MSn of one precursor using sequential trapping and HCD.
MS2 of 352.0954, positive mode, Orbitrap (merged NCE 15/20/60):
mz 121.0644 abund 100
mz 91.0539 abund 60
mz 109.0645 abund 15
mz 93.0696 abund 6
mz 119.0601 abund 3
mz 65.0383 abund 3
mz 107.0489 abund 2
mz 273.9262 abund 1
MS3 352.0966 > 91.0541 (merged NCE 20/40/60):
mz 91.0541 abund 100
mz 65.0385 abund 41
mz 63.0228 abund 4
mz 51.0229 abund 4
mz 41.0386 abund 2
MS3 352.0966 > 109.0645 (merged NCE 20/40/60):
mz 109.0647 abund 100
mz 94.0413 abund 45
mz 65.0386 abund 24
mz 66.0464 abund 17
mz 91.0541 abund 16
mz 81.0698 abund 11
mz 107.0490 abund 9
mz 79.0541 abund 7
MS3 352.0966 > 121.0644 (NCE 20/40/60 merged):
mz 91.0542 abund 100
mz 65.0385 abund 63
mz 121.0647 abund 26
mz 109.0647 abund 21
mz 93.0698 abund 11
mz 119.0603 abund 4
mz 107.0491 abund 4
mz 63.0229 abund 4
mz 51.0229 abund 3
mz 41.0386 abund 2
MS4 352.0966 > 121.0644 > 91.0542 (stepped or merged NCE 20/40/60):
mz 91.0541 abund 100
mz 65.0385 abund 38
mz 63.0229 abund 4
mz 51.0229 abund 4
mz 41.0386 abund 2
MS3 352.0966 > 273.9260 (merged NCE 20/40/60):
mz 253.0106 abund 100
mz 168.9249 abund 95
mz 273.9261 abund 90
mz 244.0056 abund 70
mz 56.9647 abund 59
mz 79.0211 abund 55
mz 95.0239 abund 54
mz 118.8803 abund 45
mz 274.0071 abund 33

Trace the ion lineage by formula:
C15H18N3O5S+ -(C8H11N3O5S)-> C7H7+
C15H18N3O5S+ -(C8H9N3O4S)-> C7H9O+
C15H18N3O5S+ -(C7H9N3O4S)-> C8H9O+ -(CH2O)-> C7H7+
- Which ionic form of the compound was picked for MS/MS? [M+H]+
- Formula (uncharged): C15H17N3O5S
- Identify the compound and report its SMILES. COc1ccccc1CN(C1CC1)S(=O)(=O)c1[nH]ncc1C(=O)O
